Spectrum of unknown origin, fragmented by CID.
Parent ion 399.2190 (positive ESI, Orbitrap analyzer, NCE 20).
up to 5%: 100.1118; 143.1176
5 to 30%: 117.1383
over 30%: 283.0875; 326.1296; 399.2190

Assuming [M+H]+, subtracting the adduct gives 399.2190 - 1.0073 = 398.2117 Da for the neutral.
Against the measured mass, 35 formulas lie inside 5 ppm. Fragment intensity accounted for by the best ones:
C22H27FN4O2 -0.2 ppm, 100%
C12H25F3N10O2 +0.8 ppm, 100%
C23H31N2O2P -1.5 ppm, 100%
C13H30N6O8 -2.0 ppm, 100%
C25H26N4O +2.7 ppm, 100%
Fragment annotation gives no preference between C22H27FN4O2 and C13H30N6O8; C22H27FN4O2 is the formula (-0.2 ppm, RDBE 11).
Consistent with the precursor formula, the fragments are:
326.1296 C18H17FN3O2+, loss of diethylamine (C4H11N)
283.0875 C16H12FN2O2+, loss of C6H16N2
117.1383 C6H17N2+, loss of C16H11FN2O2
Assigned: Sunitinib / C22H27FN4O2 / CCN(CC)CCNC(=O)c1c(C)[nH]c(C=C2C(=O)Nc3ccc(F)cc32)c1C
How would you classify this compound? Indoles and derivatives / Indolines
